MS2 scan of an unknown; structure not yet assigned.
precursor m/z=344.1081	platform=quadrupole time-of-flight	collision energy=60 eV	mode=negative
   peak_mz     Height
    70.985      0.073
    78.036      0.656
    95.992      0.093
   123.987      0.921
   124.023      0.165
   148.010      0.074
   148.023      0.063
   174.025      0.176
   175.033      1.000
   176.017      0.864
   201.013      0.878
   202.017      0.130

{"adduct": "[M-H]-", "neutral_mass": "345.1147", "formula": "C17H19N3O3S", "smiles": "O=C(Nc1ccsc1C(=O)NCC1CCCCO1)c1ccncc1"}
